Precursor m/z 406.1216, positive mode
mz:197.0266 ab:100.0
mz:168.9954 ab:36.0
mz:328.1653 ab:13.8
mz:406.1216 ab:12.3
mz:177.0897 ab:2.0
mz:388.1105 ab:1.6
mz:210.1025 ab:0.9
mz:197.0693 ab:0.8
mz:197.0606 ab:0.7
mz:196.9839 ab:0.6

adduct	[M+H]+
neutral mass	405.1147
candidate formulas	C22H19N3O3S (-1.0 ppm), C10H19F3N7O5P (+1.4 ppm), C14H18ClF2N7O3 (+3.8 ppm); 84 CHNOPSFCl formulas within 5 ppm
formula	C22H19N3O3S
precursor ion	C22H20N3O3S+
smiles	CCS(=O)(=O)c1ccccc1C(=O)Nc1ccccc1-c1nc2ccccc2[nH]1
instrument	Orbitrap ID-X
collision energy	NCE 30
